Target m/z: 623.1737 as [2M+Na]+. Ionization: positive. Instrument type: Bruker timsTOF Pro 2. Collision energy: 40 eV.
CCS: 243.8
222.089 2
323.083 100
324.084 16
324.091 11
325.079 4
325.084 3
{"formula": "C16H16N2O2S", "groups": "amide; benzene ring", "smiles": "Cc1ccc(C(=O)NCC(N)=O)c(Sc2ccccc2)c1"}
